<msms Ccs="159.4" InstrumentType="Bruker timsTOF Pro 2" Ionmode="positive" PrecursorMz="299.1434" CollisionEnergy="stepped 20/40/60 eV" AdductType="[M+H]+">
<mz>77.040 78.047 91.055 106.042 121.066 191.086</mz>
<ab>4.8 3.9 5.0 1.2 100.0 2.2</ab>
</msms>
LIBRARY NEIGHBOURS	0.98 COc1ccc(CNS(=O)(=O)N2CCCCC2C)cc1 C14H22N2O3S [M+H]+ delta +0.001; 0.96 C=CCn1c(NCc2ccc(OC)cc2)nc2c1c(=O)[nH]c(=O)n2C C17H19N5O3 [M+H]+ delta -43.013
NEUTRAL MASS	298.1351
FORMULA	C14H22N2O3S
SMILES	COc1ccc(CNS(=O)(=O)N2CCCC(C)C2)cc1
